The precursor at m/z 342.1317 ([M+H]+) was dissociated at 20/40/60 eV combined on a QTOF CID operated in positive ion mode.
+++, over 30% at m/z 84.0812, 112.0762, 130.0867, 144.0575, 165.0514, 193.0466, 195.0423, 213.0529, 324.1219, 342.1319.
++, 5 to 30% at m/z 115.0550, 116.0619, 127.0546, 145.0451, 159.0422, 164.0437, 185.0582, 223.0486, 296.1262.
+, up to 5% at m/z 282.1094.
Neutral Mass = 341.1239
Precursor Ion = C17H19F3NO3+
Fragments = 324.1219 C17H17F3NO2+; 296.1262 C16H17F3NO+; 213.0529 C11H8F3O+; 195.0423 C11H6F3+; 165.0514 C10H7F2+; 130.0867 C6H12NO2+; 112.0762 C6H10NO+; 84.0812 C5H10N+
Neutral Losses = H2O (water) to 324.1219, CH2O2 (formic acid (or H2O + CO)) to 296.1262
Diagnostic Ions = 84.0812 = tetrahydropyridinium (piperidine type)
Formula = C17H18F3NO3
Rdbe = 8
Groups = carboxylic acid; amide; benzene ring; piperidine; trifluoromethyl
Smiles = C1C(C(=O)N2CCCC(C(=O)O)C2)C1c1cccc(C(F)(F)F)c1
Name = 1-{2-[3-(trifluoromethyl)phenyl]cyclopropanecarbonyl}piperidine-3-carboxylic acid
